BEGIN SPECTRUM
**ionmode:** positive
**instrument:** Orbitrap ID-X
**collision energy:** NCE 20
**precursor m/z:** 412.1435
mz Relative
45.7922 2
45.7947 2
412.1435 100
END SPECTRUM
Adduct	[M+H]+
Candidate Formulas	C20H21N5O3S (-0.7 ppm), C17H25ClF3N3OS (+0.8 ppm), C20H18F5N3O (-1.9 ppm), C13H27ClN7O2PS (-2.6 ppm); 75 CHNOPSFCl formulas within 5 ppm
Formula	C20H21N5O3S
Precursor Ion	C20H22N5O3S+
